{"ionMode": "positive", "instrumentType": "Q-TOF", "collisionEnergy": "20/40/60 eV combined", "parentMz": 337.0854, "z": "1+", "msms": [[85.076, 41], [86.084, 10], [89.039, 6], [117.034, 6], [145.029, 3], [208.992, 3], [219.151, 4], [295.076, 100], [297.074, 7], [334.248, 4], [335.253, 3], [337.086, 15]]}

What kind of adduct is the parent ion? [M+H]+. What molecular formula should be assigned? C15H16N2O5S. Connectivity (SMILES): N1(C(C)=O)CCN(S(=O)(=O)c2ccc3oc(=O)ccc3c2)CC1.
